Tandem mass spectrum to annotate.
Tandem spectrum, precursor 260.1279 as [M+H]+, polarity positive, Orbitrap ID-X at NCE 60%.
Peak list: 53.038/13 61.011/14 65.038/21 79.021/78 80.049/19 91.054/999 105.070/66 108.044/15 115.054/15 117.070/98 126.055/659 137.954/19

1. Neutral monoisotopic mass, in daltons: 259.1208
2. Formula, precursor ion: C15H18NO3+
3. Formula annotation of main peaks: 126.055 C6H8NO2+; 117.070 C9H9+; 91.054 C7H7+
4. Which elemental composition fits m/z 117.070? C9H9+
5. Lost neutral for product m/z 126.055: C9H10O
6. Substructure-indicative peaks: 91.054 = benzyl/tropylium
7. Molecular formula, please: C15H17NO3
8. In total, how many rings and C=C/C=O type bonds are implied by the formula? 8
9. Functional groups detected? phenol, alcohol, benzene ring, pyridine
10. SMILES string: Cc1c(O)c(=O)ccn1C(CO)Cc1ccccc1
